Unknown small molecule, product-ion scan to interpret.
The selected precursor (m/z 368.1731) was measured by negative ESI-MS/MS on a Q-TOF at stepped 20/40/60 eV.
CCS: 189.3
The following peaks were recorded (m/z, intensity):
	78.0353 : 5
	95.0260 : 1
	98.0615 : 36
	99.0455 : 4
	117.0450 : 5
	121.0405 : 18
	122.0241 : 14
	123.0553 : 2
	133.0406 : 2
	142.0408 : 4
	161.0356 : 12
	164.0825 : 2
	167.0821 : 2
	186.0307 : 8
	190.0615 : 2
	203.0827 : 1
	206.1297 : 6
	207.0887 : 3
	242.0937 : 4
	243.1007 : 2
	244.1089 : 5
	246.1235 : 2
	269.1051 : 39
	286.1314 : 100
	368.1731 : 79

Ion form [M-H]-; neutral M computed as 368.1731 + 1.0073 = 369.1804.
Accurate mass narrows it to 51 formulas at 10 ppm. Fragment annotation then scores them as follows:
C19H23N5O3 +0.8 ppm, 100%
C14H24ClN9O +3.1 ppm, 99%
C13H24N9O2P +3.6 ppm, 100%
C17H22F3N5O +7.4 ppm, 100%
Equal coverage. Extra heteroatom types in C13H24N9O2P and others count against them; C19H23N5O3 stands (+0.8 ppm, RDBE 11).
Candidate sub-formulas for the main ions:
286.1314 C14H16N5O2-, loss of C5H6O
206.1297 C11H16N3O-, loss of C8H6N2O2
161.0356 C8H5N2O2-, loss of C11H17N3O
122.0241 C6H4NO2-, loss of C13H18N4O
121.0405 C6H5N2O-, loss of C13H17N3O2
98.0615 C5H8NO-, loss of C14H14N4O2
78.0353 C5H4N-, loss of C14H18N4O3
Fragmentation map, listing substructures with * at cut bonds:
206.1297 *N1CCCCC1c1nnc(C2CCC2)o1
161.0356 *C(=O)CNC(=O)c1cccnc1
121.0405 *NC(=O)c1cccnc1
78.0353 *c1cccnc1
Identified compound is N-{2-[2-(5-cyclobutyl-1,3,4-oxadiazol-2-yl)piperidin-1-yl]-2-oxoethyl}pyridine-3-carboxamide; C19H23N5O3; O=C(NCC(=O)N1CCCCC1c1nnc(C2CCC2)o1)c1cccnc1
